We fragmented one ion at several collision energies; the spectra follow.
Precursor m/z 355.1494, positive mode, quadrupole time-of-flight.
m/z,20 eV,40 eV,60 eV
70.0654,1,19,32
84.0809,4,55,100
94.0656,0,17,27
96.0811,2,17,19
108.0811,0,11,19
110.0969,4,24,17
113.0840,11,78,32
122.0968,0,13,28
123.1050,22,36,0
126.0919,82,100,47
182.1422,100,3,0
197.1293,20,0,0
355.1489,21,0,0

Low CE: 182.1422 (C10H18N2O+) most intense. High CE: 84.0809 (C5H10N+) most intense.
What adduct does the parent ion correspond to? [M+H]+
Major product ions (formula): 182.1422 C10H18N2O+, 126.0919 C7H12NO+, 123.1050 C8H13N+, 122.0968 C8H12N+, 113.0840 C6H11NO+, 110.0969 C7H12N+, 108.0811 C7H10N+, 96.0811 C6H10N+
Formula: C17H23FN2O3S
Give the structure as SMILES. CC(=O)N(CC1CCCN1S(=O)(=O)c1ccc(C)cc1F)C1CC1
